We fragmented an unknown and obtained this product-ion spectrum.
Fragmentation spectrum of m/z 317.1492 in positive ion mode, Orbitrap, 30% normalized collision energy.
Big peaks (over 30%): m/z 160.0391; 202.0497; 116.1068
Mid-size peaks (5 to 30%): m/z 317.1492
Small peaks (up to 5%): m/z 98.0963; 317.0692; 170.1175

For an [M+H]+ ion, the uncharged species has mass 317.1492 - 1.0073 = 316.1419 Da.
At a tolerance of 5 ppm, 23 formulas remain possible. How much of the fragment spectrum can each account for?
C15H22F2N2OS -0.5 ppm, 52%
C17H20N2O4 -1.2 ppm, 100%
C12H21ClN6O2 +1.5 ppm, 53%
C8H22FN6O4P -1.6 ppm, 99%
C10H17FN8O3 +3.7 ppm, 53%
C8H22FN6O4P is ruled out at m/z 170.1175, a fragment that C17H20N2O4 explains as C9H16NO2+.
In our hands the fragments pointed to C17H20N2O4: -1.2 ppm, RDBE 9.
Formulas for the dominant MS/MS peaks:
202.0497 C11H8NO3+, loss of C6H13NO
160.0391 C9H6NO2+, loss of C8H15NO2
116.1068 C6H14NO+, loss of C11H7NO3
98.0963 C6H12N+, loss of C11H9NO4
The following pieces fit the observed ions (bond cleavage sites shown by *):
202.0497 *C(=O)CCN1C(=O)c2ccccc2C1=O
160.0391 *CN1C(=O)c2ccccc2C1=O
116.1068 *N1CC(C)OC(C)C1
These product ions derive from CC1CN(C(=O)CCN2C(=O)c3ccccc3C2=O)CC(C)O1, molecular formula C17H20N2O4.
